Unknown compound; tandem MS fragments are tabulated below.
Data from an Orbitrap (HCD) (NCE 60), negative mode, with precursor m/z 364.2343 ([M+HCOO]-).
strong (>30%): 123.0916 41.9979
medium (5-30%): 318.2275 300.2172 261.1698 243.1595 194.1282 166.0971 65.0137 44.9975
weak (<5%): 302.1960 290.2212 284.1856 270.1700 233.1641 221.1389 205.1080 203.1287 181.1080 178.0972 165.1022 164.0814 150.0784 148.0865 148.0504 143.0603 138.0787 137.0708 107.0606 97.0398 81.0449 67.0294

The [M+HCOO]- assignment implies a neutral mass of 364.2343 - 44.9982 = 319.2361 Da.
There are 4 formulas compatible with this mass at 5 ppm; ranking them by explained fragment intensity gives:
C17H29N5O -3.5 ppm, 99%
C17H37NS2 -2.0 ppm, 43%
C16H33NO5 +0.7 ppm, 36%
C17H34FNOS +5.0 ppm, 36%
The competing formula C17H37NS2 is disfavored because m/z 123.0916, explained by C17H29N5O as C7H11N2-, is not a subformula ion of it.
Selected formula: C17H29N5O (error -3.5 ppm, RDBE 6).
Given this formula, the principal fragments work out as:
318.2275 C17H28N5O-, loss of formic acid from the adduct (CH2O2)
300.2172 C17H26N5-, loss of CH4O3
261.1698 C14H21N4O-, loss of C4H9NO2
243.1595 C14H19N4-, loss of C4H11NO3
194.1282 C10H16N3O-, loss of C8H14N2O2
166.0971 C8H12N3O-, loss of C10H18N2O2
123.0916 C7H11N2-, loss of C11H19N3O3
65.0137 C3HN2-, loss of C15H29N3O3
41.9979 CNO-, loss of C17H30N4O2; cyanate
Portions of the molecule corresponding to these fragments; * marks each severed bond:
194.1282 *C(=O)NN=C1CC(C)(C)NC(C)(C)C1
166.0971 *NC(=O)c1cc(C(C)(C)C)[nH]n1
123.0916 *c1cc(C(C)(C)C)[nH]n1
65.0137 *c1cc(*)[nH]n1
What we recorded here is 3-tert-butyl-N'-(2,2,6,6-tetramethyl-4-piperidinylidene)-1H-pyrazole-5-carbohydrazide, with formula C17H29N5O and SMILES CC1(C)CC(=NNC(=O)c2cc(C(C)(C)C)[nH]n2)CC(C)(C)N1.
